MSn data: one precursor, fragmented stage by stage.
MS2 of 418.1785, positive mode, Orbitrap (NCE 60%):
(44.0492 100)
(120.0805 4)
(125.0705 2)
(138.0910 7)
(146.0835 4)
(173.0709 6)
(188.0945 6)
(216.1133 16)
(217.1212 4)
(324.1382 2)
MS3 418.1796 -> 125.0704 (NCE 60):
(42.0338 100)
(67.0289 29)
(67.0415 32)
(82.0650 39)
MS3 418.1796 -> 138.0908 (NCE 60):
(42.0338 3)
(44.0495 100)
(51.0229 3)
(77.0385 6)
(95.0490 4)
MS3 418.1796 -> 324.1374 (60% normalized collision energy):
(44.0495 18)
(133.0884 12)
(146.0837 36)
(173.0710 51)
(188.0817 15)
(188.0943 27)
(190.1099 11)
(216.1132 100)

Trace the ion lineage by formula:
C21H28N3O4S+ -(C13H16N2O3S)-> C8H12NO+
C21H28N3O4S+ -(C6H6O)-> C15H22N3O3S+
Q: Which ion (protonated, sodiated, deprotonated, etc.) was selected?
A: [M+H]+
Q: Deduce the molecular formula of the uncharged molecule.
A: C21H27N3O4S
Q: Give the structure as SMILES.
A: c1cccc(OCCNC(=O)Nc2ccc3c(c2)CN(S(=O)(=O)CCC)CC3)c1
